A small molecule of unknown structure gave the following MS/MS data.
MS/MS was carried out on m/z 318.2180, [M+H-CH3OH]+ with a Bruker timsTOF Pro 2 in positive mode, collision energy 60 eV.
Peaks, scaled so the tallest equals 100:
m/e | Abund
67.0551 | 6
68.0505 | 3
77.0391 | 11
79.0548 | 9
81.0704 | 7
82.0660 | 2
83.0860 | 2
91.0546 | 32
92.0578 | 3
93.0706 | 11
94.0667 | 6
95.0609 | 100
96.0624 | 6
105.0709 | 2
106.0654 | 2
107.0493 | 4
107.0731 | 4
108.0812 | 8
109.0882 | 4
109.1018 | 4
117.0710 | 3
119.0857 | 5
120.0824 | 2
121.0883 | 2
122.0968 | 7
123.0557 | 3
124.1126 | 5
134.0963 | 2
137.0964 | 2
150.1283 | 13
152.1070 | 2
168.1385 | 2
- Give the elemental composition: C19H31N3O3
- What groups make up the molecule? amide; methoxy; pyrazole
- SMILES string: CCOC1CC(N(C)C(=O)C(OC)c2cnn(C)c2)C12CCCCC2
- What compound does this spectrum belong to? N-{3-ethoxyspiro[3.5]nonan-1-yl}-2-methoxy-N-methyl-2-(1-methyl-1H-pyrazol-4-yl)acetamide
